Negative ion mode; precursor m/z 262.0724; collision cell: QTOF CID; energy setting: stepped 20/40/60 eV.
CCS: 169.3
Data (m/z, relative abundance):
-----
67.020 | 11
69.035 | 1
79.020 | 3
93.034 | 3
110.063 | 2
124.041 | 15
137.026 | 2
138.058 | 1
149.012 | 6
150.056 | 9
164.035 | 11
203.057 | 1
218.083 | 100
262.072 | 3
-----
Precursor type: [M-H]-. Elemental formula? C13H13NO5. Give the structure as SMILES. Cc1oc(CN(C)C(=O)c2ccco2)cc1C(=O)O.
